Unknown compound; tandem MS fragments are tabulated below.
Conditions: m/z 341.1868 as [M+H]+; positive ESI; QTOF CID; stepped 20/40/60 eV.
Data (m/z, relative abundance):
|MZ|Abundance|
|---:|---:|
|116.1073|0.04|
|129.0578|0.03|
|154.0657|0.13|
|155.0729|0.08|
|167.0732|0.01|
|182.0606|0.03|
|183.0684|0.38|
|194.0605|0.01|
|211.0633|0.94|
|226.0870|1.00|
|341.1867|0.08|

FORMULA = C20H24N2O3
SMILES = COc1ccccc1Nc1ccccc1C(=O)N1CC(C)C(CO)C1
